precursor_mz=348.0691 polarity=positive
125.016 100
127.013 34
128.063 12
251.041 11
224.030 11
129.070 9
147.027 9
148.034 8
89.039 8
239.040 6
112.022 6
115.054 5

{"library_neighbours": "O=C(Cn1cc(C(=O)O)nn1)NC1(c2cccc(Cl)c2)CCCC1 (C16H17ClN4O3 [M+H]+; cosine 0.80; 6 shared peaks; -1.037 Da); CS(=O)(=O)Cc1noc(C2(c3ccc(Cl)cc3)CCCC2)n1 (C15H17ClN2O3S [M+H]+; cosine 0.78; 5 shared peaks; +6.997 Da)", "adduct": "[M+H]+", "candidate_formulas": "C11H17Cl2F2N3O3 (+0.9 ppm), C15H14ClN5OS (+3.1 ppm), C14H14N5O2PS (+3.6 ppm), C10H14FN7O2S2 (-4.7 ppm), C8H10F5N7OS (+8.8 ppm); 102 CHNOPSFCl formulas within 10 ppm", "formula": "C15H14ClN5OS", "precursor_ion": "C15H15ClN5OS+", "fragments": "251.041 C12H12ClN2S+, 224.030 C11H11ClNS+, 125.016 C7H6Cl+", "smiles": "Cc1nc(NC(=O)Cn2cncn2)sc1Cc1ccccc1Cl", "name": "N-{5-[(2-chlorophenyl)methyl]-4-methyl-1,3-thiazol-2-yl}-2-(1H-1,2,4-triazol-1-yl)acetamide", "instrument": "Bruker timsTOF Pro 2", "collision_energy": "60 eV", "ccs": "179.7"}
